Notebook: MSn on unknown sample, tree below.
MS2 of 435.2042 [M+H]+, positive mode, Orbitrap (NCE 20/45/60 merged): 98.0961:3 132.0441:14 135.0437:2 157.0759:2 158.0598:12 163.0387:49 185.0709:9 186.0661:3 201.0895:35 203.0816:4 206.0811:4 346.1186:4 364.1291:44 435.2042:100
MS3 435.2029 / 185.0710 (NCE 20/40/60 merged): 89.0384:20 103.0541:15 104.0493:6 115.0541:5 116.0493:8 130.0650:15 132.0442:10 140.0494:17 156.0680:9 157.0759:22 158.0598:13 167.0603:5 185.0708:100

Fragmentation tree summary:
C24H27N4O4+, minus C13H18N2O3 gives C11H9N2O+
Formula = C24H26N4O4
Smiles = COC(=O)c1ccc(C(=O)NCc2nn(CCN3CCCC3)c(=O)c3ccccc23)cc1
